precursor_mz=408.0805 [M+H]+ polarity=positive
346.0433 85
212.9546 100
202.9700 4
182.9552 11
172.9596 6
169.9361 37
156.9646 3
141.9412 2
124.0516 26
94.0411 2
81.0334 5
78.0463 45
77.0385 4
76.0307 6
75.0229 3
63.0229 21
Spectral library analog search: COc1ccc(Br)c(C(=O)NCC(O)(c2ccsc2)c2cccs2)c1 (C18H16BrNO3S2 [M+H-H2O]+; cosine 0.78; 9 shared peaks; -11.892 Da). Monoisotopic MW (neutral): 407.0732. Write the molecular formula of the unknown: C19H22BrNO4. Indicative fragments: 77.0385 = phenyl. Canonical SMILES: COc1ccc(Br)c(C(=O)NCC(OCCO)c2ccc(C)cc2)c1. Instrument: Orbitrap ID-X, MSn scans merged into one pseudo-MS2. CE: stepped or merged NCE 15/20/40/60.
